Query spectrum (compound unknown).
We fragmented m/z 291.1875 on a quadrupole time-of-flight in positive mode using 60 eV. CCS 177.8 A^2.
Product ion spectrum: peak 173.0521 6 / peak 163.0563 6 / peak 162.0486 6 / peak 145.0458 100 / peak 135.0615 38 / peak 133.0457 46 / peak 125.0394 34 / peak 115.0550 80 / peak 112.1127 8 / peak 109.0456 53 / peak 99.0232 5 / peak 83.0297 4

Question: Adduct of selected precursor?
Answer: [M+H]+
Question: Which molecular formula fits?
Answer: C17H23FN2O
Question: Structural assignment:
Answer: CC1CCCN(C(=O)C2CC2c2cccc(F)c2)C1CN
